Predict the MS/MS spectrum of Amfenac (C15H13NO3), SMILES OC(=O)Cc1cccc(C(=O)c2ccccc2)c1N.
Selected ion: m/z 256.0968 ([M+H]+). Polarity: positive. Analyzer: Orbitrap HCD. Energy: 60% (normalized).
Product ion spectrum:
strong (>30%): 104.049 132.044 150.055 195.068 210.092
medium (5-30%): 77.038 95.049 105.033 155.085 160.039 165.070 167.073 182.097 192.081 209.084
weak (<5%): 144.057 180.081 181.089 183.081 208.076
